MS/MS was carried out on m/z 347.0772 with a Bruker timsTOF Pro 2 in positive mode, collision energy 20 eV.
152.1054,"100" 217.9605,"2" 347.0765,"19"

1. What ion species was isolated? [M+Na]+
2. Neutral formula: C11H15F3N4O2S
3. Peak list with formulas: 152.1054 C7H15NNaO+
4. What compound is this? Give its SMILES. O=C(Nc1nnc(C(F)(F)F)s1)N(CCCCO)C1CC1
5. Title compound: 3-cyclopropyl-3-(4-hydroxybutyl)-1-[5-(trifluoromethyl)-1,3,4-thiadiazol-2-yl]urea
